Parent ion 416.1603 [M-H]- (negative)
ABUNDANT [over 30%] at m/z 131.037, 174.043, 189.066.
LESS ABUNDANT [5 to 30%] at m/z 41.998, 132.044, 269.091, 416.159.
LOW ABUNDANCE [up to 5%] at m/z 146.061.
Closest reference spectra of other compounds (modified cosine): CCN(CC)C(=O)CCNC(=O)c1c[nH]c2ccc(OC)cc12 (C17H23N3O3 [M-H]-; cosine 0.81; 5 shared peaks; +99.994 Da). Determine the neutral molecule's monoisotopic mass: 417.1689. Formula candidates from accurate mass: C11H28ClN9O4S (+0.5 ppm), C15H29ClFN3O7 (-0.6 ppm), C24H23N3O4 (-3.1 ppm); 70 CHNOPSFCl formulas within 5 ppm. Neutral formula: C24H23N3O4. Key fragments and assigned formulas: 269.091 C15H13N2O3-, 189.066 C10H9N2O2-, 174.043 C9H6N2O2-, 132.044 C8H6NO-, 131.037 C8H5NO-, 41.998 CNO-. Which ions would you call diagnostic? 41.998 = cyanate. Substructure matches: amide; methoxy; benzene ring; indole; furan. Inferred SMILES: c1(CNC(=O)C(Cc2ccccc2)NC(=O)c2cc3ccc(OC)cc3[nH]2)ccco1. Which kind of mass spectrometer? Orbitrap ID-X, MSn scans merged into one pseudo-MS2. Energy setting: NCE 20/30/40/60 merged.
